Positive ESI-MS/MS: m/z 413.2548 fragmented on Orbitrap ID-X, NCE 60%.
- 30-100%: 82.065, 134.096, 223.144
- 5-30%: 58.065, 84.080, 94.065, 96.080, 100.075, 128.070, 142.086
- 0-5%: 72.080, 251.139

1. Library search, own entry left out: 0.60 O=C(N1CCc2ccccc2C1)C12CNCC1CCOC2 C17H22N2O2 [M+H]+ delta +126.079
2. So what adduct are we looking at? [M+H]+
3. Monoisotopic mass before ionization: 412.2474
4. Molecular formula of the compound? C23H32N4O3
5. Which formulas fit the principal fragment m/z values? 223.144 C12H19N2O2+; 134.096 C9H12N+; 128.070 C6H10NO2+; 84.080 C5H10N+; 82.065 C5H8N+
6. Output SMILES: c1ccc(N2CCN(C(=O)CN3C4CCC3CC3(C4)CN(C)C(=O)CO3)CC2)cc1
